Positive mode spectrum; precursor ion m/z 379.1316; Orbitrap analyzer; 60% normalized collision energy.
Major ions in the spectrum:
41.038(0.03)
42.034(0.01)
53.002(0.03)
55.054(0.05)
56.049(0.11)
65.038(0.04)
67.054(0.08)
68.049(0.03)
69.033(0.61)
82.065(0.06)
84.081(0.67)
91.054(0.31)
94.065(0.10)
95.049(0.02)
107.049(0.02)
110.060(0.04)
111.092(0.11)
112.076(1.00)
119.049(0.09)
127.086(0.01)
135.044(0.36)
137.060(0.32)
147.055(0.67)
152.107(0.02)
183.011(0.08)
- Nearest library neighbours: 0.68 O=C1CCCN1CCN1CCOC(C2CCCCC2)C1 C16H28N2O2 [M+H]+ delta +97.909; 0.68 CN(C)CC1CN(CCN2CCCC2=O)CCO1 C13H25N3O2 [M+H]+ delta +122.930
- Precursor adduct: [M+H]+
- Predicted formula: C18H22N2O5S
- Assign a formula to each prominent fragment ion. 147.055 C8H7N2O+; 137.060 C8H9O2+; 135.044 C8H7O2+; 112.076 C6H10NO+; 111.092 C6H11N2+; 91.054 C7H7+; 84.081 C5H10N+; 69.033 C4H5O+
- Structure, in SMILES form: O=C(NS(=O)(=O)c1ccc2c(c1)CCO2)C1CCN(C(=O)C2CC2)CC1
